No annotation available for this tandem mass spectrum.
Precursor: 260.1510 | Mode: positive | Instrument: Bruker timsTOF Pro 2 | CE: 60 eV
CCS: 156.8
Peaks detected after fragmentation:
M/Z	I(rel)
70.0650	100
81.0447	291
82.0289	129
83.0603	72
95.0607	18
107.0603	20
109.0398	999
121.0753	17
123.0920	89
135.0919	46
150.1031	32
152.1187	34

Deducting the [M+H]+ adduct from the precursor gives 260.1510 - 1.0073 = 259.1437 Da.
Against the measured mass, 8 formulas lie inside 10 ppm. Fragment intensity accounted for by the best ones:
C13H17N5O +1.6 ppm, 100%
C10H18FN5O2 -2.8 ppm, 100%
C11H22N3O2P -4.8 ppm, 100%
C12H22ClN3O -5.5 ppm, 40%
C12H21NO5 +6.8 ppm, 17%
Rather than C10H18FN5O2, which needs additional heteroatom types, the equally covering C13H17N5O is selected (+1.6 ppm, RDBE 8).
With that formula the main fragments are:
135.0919 C8H11N2+, loss of C5H7N3O
123.0920 C7H11N2+, loss of C6H7N3O
109.0398 C5H5N2O+, loss of C8H13N3
83.0603 C4H7N2+, loss of C9H11N3O
82.0289 C4H4NO+, loss of C9H14N4
81.0447 C4H5N2+, loss of C9H13N3O
70.0650 C4H8N+, loss of C9H10N4O
The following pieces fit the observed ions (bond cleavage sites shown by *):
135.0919 *CCCC(C*)c1ccn[nH]1
109.0398 *C(=O)c1cn[nH]c1C
83.0603 *c1cn[nH]c1C
81.0447 *c1cn[nH]c1C
Best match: Cc1[nH]ncc1C(=O)N1CCCC(c2ccn[nH]2)C1 [C13H17N5O]
